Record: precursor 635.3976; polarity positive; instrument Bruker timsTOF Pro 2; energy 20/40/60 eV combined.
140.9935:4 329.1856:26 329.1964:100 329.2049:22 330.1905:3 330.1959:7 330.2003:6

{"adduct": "[2M+Na]+", "formula": "C16H26N4O2"}
